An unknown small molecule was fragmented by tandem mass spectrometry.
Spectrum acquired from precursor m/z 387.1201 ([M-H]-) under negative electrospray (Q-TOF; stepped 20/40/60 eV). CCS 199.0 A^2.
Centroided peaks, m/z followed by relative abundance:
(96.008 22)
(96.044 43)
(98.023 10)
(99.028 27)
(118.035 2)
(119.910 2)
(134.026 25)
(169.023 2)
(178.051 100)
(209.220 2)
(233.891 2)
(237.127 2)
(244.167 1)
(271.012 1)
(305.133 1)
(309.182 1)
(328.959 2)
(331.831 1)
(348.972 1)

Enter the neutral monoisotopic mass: 388.1271
Fragmentation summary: 178.051 C9H8NO3-; 134.026 C7H4NO2-; 98.023 C4H4NO2-; 96.044 C5H6NO-; 96.008 C4H2NO2-
Give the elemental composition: C19H20N2O7
Which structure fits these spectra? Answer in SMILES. COc1ccc(N2CC(C(=O)NCc3ccc(C(=O)O)o3)CC2=O)cc1OC
